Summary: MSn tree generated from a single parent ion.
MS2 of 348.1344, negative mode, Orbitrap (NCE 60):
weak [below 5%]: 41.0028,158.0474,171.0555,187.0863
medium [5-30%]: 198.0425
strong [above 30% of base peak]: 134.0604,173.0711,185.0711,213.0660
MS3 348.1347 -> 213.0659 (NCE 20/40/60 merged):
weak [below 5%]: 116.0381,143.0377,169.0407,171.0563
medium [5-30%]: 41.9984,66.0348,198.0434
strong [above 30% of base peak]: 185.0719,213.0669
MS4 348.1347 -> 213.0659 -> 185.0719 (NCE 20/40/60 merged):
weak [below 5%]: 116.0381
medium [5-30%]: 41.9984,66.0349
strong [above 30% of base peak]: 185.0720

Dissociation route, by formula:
C20H18N3O3- -(C8H9NO)-> C12H9N2O2- -(CO)-> C11H9N2O-
Which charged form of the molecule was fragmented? [M-H]-. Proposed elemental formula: C20H19N3O3. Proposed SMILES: CCc1nc(OCC(=O)Nc2cccc(C(C)=O)c2)c2ccccc2n1.
